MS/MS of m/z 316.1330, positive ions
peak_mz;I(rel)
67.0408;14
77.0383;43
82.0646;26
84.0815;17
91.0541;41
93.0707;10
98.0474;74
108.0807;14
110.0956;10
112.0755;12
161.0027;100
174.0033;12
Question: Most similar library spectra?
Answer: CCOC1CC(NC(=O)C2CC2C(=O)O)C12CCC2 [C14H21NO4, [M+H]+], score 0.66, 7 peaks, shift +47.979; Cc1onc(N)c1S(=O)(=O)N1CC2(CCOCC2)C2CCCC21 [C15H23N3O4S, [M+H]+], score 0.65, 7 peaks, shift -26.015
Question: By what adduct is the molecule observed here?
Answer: [M+H]+
Question: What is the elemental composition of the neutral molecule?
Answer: C13H21N3O4S
Question: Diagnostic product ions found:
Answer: 84.0815 = tetrahydropyridinium (piperidine type)
Question: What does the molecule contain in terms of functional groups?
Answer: sulfonamide; piperidine
Question: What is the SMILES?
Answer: Cc1onc(N)c1S(=O)(=O)N1CCC(C2CCCO2)CC1
Question: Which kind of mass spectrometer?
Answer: Bruker timsTOF Pro 2
Question: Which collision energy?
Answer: 60 eV
Question: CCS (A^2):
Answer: 163.5
